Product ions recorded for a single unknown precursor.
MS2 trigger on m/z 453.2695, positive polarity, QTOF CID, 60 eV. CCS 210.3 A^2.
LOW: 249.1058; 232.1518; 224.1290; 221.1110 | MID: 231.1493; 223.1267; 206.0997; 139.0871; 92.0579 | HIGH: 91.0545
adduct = [M+H]+
formula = C26H36N4OS
smiles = CC(NC(=O)N1CCC(c2nc3c(s2)CCCC3)CC1)C1CCN(Cc2ccccc2)C1
